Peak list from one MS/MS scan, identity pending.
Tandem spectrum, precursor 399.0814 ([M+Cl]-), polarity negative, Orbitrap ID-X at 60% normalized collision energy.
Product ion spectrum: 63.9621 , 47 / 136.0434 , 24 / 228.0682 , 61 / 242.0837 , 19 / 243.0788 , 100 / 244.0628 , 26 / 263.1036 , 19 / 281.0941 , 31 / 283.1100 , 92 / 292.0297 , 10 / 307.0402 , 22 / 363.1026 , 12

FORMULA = C15H17FN6O2S
CLASS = Bipyridines and oligopyridines
SMILES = CC(C)(C)NS(=O)(=O)c1cncc(-c2cc(F)c3nc(N)nn3c2)c1
